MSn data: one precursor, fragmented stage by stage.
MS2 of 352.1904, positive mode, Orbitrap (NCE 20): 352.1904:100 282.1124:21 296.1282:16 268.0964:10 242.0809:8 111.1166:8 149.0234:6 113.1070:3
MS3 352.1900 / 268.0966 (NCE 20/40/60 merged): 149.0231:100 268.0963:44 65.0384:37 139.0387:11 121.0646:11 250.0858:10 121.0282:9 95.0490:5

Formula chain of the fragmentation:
C22H26NO3+, minus C6H12 gives C16H14NO3+
adduct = [M+H]+
formula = C22H25NO3
smiles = C(=O)(Nc1ccc2c(c1)C(C)(C)CCC2(C)C)c1ccc(C(=O)O)cc1
name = Tamibarotene
